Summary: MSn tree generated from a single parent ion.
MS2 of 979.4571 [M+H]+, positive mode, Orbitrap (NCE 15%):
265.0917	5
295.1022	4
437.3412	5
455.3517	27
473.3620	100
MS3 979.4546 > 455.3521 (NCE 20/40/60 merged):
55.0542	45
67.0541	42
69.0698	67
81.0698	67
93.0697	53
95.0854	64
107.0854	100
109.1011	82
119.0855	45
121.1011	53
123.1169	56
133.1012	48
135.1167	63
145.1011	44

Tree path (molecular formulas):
C46H75O20S+ -(C16H28O17S)-> C30H47O3+
formula	C46H74O20S
class	Prenol lipids
np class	Terpenoids / Triterpenoids / Dammarane and Protostane triterpenoids
smiles	CC(C)=CC1COC23CC4(CO2)C(CCC2C5(C)CCC(OC6OCC(O)C(OC7OC(COS(=O)(=O)O)C(O)C(O)C7O)C6OC6OC(CO)C(O)C6O)C(C)(C)C5CCC24C)C3C1(C)O
name	Bacopaside I
main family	Plantaginaceae
